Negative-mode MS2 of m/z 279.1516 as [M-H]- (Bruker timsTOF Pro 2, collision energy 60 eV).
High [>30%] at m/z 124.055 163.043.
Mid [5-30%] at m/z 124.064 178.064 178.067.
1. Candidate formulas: C15H21FN2O2 (+0.6 ppm), C8H21FN8S (-1.8 ppm), C10H22ClFN6 (+3.7 ppm); 13 CHNOPSFCl formulas within 10 ppm
2. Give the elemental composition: C15H21FN2O2
3. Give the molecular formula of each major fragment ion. 178.067 C10H9FNO-, 124.064 C6H8N2O-, 124.055 C7H7FN-
4. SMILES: Cc1ccc(NC(=O)C(C)N2CCOC(C)C2)cc1F
